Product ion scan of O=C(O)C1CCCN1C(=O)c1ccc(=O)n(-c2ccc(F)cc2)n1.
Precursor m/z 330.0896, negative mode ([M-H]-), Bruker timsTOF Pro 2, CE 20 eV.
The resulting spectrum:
94.0309 (2), 110.0420 (15), 121.0396 (2), 122.0610 (64), 134.0404 (2), 149.0719 (60), 150.0352 (6), 175.0517 (56, C9H7N2O2-), 189.0461 (4), 243.0927 (2), 258.1052 (3, C14H13FN3O-), 259.0882 (46, C14H12FN2O2-), 284.0838 (6, C15H11FN3O2-), 286.1003 (100, C15H13FN3O2-), 330.0907 (43, C16H13FN3O4-)
